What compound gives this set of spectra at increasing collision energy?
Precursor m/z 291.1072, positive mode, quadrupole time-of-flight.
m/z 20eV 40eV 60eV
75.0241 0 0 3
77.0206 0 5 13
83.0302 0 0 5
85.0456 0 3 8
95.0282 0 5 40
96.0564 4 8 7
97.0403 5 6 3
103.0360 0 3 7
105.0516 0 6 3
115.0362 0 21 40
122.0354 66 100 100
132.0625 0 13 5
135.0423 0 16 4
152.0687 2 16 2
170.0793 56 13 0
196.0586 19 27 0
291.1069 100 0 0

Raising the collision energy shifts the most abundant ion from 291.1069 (C11H14F3N4O2+) to 122.0354 (C5H4N3O+).
Name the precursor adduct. [M+H]+
Which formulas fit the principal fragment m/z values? 196.0586 C7H9F3NO2+, 170.0793 C6H11F3NO+, 152.0687 C6H9F3N+, 135.0423 C6H6F3+, 132.0625 C6H8F2N+, 122.0354 C5H4N3O+, 115.0362 C3H6F3O+, 77.0206 C3H3F2+
Molecular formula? C11H13F3N4O2
Inferred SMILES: O=C(Nc1ccncn1)N1CCC(O)(C(F)(F)F)CC1
